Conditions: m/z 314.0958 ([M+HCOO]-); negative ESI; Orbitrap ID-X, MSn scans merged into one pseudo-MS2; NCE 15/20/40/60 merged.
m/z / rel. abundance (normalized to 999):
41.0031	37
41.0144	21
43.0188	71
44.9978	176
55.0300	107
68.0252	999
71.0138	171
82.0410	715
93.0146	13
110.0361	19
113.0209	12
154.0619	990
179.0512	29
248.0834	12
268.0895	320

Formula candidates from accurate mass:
C12H13F2N3O2 (+0.1 ppm), C7H19N5O2S2 (-1.6 ppm), C15H15N3S (-4.0 ppm), C15H12FN3O (+4.3 ppm); 11 CHNOPSFCl formulas within 5 ppm
What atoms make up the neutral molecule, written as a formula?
C12H13F2N3O2
Any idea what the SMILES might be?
CC(O)C(O)(Cn1cncn1)c1ccc(F)cc1F
